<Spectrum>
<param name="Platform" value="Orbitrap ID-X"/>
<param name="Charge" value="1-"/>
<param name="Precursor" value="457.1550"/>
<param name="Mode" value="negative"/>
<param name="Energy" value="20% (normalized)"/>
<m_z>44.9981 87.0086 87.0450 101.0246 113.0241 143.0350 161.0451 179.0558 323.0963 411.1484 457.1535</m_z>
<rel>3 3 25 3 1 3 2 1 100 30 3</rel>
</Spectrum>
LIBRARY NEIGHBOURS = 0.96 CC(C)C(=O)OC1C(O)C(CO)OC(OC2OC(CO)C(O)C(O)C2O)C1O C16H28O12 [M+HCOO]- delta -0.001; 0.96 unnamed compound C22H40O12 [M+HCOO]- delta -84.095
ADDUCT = [M+HCOO]-
FORMULA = C16H28O12
FRAGMENTS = 411.1484 C16H27O12-; 323.0963 C12H19O10-; 87.0450 C4H7O2-; 87.0086 C3H3O3-; 44.9981 CHO2-
NEUTRAL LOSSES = CH2O2 (formic acid from the adduct) to 411.1484
SMILES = CC(C)C(=O)OCC1OC(OC2OC(CO)C(O)C(O)C2O)C(O)C(O)C1O
